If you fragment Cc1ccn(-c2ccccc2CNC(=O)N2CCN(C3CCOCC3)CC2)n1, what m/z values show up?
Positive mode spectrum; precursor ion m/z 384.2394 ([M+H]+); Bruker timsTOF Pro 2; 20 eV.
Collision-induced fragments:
s (over 30%): m/z 171.150	214.098
m (5 to 30%): m/z 384.240	171.092
